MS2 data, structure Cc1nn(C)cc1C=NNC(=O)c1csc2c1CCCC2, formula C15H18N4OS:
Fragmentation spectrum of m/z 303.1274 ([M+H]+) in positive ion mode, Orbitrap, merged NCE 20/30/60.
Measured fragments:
M/Z;intensity
303.127;100
165.037;57
122.071;46
165.077;24
139.057;23
42.034;21
97.010;16
137.042;13
97.076;10
125.005;8
103.054;5
149.045;5
